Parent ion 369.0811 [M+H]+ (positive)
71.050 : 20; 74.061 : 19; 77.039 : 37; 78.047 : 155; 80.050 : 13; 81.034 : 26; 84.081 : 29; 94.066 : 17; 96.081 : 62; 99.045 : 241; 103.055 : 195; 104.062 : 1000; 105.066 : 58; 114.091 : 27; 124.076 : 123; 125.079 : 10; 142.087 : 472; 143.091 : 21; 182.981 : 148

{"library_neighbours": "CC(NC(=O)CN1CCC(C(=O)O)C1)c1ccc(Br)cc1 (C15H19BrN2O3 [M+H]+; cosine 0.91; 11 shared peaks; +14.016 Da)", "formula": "C16H21BrN2O3", "precursor_ion": "C16H22BrN2O3+", "diagnostic_ions": "84.081 = tetrahydropyridinium (piperidine type), 77.039 = phenyl", "name": "1-({[1-(4-bromophenyl)ethyl]carbamoyl}methyl)piperidine-3-carboxylic acid", "smiles": "CC(NC(=O)CN1CCCC(C(=O)O)C1)c1ccc(Br)cc1", "instrument": "Bruker timsTOF Pro 2", "collision_energy": "60 eV", "ccs": "185.3"}
